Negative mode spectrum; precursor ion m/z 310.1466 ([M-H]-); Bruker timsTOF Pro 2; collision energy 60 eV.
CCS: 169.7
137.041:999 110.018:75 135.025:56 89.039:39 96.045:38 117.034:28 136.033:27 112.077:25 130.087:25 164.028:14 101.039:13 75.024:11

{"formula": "C16H22FNO4", "precursor_ion": "C16H21FNO4-", "smiles": "COc1ccc(CCC(=O)NC(C)(C)CCC(=O)O)cc1F", "name": "4-[3-(3-fluoro-4-methoxyphenyl)propanamido]-4-methylpentanoic acid"}
